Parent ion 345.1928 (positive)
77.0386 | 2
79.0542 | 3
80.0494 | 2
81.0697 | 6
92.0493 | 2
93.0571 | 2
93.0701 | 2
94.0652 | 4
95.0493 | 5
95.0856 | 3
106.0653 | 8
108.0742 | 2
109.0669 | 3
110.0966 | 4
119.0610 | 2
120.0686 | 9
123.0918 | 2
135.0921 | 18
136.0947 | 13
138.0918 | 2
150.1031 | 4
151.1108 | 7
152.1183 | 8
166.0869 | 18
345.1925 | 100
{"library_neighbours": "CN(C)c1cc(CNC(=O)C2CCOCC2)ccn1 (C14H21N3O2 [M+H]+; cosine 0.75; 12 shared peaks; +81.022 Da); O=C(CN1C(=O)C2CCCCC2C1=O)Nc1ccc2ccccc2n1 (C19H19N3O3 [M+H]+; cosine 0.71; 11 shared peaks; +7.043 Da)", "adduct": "[M+H]+", "formula": "C18H24N4O3", "smiles": "N(C)(C)c1cc(CNC(=O)CN2C(=O)C3CCCCC3C2=O)ccn1", "instrument": "Bruker timsTOF Pro 2", "collision_energy": "stepped 20/40/60 eV", "ccs": "184.5"}
